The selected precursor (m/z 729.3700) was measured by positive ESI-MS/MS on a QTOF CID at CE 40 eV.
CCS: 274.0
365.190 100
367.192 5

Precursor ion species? [2M+H]+
Mass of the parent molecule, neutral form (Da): 364.1821
From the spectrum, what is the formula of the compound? C19H28N2O3S
